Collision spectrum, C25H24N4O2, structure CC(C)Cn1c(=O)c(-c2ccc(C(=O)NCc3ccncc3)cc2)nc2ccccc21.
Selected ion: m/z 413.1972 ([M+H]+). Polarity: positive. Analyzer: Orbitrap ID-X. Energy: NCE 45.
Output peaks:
<pre>
[357.1339,100]
[413.1965,41]
[249.0657,38]
[305.1284,26]
[223.0865,20]
[57.0698,10]
[92.0493,5]
[279.1487,3]
[107.0603,3]
[221.0711,2]
</pre>
